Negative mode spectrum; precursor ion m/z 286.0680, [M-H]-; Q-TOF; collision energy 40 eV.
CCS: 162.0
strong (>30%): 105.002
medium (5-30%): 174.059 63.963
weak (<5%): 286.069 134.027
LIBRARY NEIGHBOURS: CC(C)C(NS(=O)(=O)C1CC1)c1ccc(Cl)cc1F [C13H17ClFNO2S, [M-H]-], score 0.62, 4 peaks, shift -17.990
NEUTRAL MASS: 287.0747
FORMULA: C13H18ClNO2S
RDBE: 5
SMILES: CC(C)C(NS(=O)(=O)C1CC1)c1ccccc1Cl
